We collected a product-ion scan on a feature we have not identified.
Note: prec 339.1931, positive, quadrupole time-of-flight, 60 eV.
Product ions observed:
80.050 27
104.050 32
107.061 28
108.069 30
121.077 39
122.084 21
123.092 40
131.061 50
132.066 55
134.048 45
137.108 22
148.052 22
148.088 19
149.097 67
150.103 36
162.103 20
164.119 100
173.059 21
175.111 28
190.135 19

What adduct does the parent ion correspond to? [M+H]+. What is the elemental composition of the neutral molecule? C18H22N6O. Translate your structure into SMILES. CCc1cc(N2CCN(c3cccc4[nH]c(=O)[nH]c34)CC2)nc(C)n1.
